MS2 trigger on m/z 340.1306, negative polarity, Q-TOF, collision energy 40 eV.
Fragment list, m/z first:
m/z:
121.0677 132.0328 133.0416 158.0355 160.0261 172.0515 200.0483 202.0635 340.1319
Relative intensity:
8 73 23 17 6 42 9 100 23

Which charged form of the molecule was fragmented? [M-H]-
neutral_monoisotopic_mass: 341.1376
Which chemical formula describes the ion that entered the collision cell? C18H18N3O4-
Which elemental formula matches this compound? C18H19N3O4
Anyone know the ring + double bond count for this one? 11
Detected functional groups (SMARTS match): amide, benzene ring, morpholine, furan, imidazole
Suggested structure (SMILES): CCc1ccc(C2COCCN2C(=O)c2ccc3[nH]c(=O)[nH]c3c2)o1
Proposed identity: 5-[3-(5-ethylfuran-2-yl)morpholine-4-carbonyl]-2,3-dihydro-1H-1,3-benzodiazol-2-one
